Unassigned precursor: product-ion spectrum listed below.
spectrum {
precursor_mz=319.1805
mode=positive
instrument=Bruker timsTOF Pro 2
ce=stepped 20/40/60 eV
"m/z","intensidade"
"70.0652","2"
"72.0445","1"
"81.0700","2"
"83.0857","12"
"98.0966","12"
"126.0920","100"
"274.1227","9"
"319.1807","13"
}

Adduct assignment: [M+H]+
Chemical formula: C13H26N4O3S
Please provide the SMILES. CN(C)S(=O)(=O)N1CCN(C(=O)N2CCCCCC2)CC1
